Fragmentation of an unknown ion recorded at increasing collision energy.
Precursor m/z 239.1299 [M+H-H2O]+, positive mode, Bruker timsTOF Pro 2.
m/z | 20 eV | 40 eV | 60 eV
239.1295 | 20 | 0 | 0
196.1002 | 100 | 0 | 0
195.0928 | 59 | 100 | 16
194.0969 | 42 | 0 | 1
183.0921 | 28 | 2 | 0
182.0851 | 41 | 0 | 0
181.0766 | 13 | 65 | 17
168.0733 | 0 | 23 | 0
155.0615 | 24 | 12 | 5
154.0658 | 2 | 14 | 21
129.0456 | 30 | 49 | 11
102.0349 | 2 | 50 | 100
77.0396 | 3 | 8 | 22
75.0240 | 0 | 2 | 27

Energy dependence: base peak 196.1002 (C13H12N2+) at low CE -> 102.0349 (C7H4N+) at high CE.
{"formula": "C14H16N4O", "smiles": "CCC(C)(O)Cc1cn(-c2ccccc2C#N)nn1"}
